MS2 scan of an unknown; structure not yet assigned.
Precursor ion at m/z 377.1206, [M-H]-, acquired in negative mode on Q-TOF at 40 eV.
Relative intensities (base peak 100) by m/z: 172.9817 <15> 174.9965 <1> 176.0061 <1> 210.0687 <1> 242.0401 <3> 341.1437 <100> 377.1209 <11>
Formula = C18H23ClN4OS
Groups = amide; tertiary amine; piperidine; pyrrolidine; thiophene; pyrazole; aryl chloride
Smiles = O=C(c1c[nH]nc1-c1ccc(Cl)s1)N1CCC(CN2CCCCC2)C1
